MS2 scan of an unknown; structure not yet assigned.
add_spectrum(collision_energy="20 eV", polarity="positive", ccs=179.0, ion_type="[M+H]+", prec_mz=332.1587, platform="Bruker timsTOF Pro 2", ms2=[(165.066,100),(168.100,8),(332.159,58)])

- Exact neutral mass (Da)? 331.1508
- Which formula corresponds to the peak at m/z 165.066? C8H9N2O2+
- Proposed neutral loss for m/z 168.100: C8H8N2O2
- Formula: C15H20F3N3O2
- Report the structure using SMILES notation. COc1ncc(C)cc1NC(=O)N1CCC(C(F)(F)F)C1(C)C
